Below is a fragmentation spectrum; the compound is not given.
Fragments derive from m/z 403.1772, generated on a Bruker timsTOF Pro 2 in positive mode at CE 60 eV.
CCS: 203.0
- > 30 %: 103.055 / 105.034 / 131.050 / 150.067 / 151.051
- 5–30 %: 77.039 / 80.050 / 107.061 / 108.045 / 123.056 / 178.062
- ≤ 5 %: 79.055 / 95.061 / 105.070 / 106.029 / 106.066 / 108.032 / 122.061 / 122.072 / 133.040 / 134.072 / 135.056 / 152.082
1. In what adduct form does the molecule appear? [M+H]+
2. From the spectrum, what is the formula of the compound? C23H22N4O3
3. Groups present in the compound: amide; benzene ring; pyrimidine
4. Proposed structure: O=C(NC(CC(=O)N1CCc2nc[nH]c(=O)c2C1)c1ccccc1)c1ccccc1
